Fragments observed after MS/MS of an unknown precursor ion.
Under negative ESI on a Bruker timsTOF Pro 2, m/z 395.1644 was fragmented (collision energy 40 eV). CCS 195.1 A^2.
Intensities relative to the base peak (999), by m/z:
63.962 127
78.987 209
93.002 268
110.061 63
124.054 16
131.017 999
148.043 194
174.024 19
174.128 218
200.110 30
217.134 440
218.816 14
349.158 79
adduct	[M+HCOO]-
formula	C18H26N2O3S
smiles	O=C(NC1CCCS(=O)(=O)C1)N1CCCCC1Cc1ccccc1
name	2-benzyl-N-(1,1-dioxo-1lambda6-thian-3-yl)piperidine-1-carboxamide
